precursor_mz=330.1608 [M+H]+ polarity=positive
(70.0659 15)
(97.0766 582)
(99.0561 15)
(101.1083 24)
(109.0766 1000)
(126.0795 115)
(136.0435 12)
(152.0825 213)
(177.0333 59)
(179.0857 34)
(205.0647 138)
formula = C13H23N5O3S
fragments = 205.0647 C7H13N2O3S+, 179.0857 C6H15N2O2S+, 152.0825 C7H10N3O+, 109.0766 C6H9N2+, 97.0766 C5H9N2+
smiles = Cc1c(CNC(=O)N2CCCN(S(C)(=O)=O)CC2)cnn1C
instrument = Bruker timsTOF Pro 2
collision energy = 40 eV
